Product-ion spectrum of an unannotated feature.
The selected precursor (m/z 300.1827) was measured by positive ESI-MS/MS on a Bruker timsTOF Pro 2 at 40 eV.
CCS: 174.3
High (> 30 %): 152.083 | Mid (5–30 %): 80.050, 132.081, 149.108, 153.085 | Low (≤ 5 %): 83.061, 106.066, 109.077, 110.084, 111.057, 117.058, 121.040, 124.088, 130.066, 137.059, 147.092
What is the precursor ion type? [M+H]+
Formula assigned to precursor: C16H22N5O+
The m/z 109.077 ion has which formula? C6H9N2+
Deduce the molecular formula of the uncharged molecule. C16H21N5O
Total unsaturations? 9
functional_groups: urea; pyridine; pyrrolidine; pyrazole
Structure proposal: Cc1nn(C)c(C)c1NC(=O)N1CCCC1c1cccnc1
